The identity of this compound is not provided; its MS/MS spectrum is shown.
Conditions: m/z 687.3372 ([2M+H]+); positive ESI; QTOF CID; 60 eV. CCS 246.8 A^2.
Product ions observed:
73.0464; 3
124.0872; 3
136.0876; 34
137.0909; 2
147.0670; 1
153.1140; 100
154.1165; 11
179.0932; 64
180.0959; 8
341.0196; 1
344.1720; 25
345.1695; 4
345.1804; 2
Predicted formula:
C17H21N5O3
Assigned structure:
O=C(NCc1nnc2n1CCCC2)NCC1COc2ccccc2O1
